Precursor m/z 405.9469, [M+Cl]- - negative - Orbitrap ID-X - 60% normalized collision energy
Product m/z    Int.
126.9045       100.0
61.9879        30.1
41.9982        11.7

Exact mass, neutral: 370.9778
So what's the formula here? C9H11FIN3O4
Which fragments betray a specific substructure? 126.9045 = iodide; 41.9982 = cyanate
Substructures: alcohol, pyrimidine
Tentative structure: Nc1nc(=O)n(C2OC(CO)C(O)C2F)cc1I
Identify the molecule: Fiacitabine
